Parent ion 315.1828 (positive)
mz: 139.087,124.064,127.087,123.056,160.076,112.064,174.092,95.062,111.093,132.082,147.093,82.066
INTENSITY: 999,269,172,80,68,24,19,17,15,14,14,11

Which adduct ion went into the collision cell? [M+H]+
If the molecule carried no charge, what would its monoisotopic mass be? 314.1743
Formulas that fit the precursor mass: C9H24ClFN8O (+3.1 ppm), C17H22N4O2 (+4.0 ppm), C9H26N6O4S (+6.0 ppm), C14H28F2O3S (+8.9 ppm); 26 CHNOPSFCl formulas within 10 ppm
Deduce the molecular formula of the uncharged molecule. C17H22N4O2
Annotate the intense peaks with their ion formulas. 160.076 C10H10NO+; 139.087 C7H11N2O+; 127.087 C6H11N2O+; 124.064 C6H8N2O+; 123.056 C6H7N2O+
Annotation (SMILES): O=C1CC(NCc2c(C)nn(C)c2OC)CN1c1ccccc1
Instrument: Bruker timsTOF Pro 2
Which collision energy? 40 eV
CCS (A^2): 166.4
